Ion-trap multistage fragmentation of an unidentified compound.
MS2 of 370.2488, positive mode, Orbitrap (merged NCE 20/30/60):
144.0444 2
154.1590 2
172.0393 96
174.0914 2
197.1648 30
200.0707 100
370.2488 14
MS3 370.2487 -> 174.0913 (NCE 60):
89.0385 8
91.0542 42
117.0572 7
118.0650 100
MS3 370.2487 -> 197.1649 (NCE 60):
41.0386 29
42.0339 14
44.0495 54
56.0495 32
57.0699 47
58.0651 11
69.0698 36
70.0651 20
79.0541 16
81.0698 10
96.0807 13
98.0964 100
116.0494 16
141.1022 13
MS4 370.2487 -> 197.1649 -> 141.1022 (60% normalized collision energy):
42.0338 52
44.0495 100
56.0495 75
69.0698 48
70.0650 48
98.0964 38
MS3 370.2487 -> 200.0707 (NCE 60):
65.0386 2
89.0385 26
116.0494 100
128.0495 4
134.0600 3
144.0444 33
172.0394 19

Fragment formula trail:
C22H32N3O2+ -(C11H20N2O)-> C11H12NO+
C22H32N3O2+ -(C11H11NO)-> C11H21N2O+ -(C4H8)-> C7H13N2O+
C22H32N3O2+ -(C10H22N2)-> C12H10NO2+
Question: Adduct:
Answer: [M+H]+
Question: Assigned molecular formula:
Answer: C22H31N3O2
Question: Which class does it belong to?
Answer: Organoheterocyclic compounds > Indoles and derivatives > Indolecarboxylic acids and derivatives
Question: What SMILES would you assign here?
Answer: CCCCN1CCC(CNC(=O)c2c3n(c4ccccc24)CCCO3)CC1
Question: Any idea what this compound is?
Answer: Piboserod
